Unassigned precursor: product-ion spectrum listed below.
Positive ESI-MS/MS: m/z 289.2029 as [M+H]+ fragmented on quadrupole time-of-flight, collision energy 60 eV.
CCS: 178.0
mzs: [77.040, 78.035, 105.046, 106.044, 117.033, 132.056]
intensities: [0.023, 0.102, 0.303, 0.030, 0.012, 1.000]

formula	C16H24N4O
smiles	CC(C)n1ncc2cc(CNCC3(CCO)CC3)cnc21
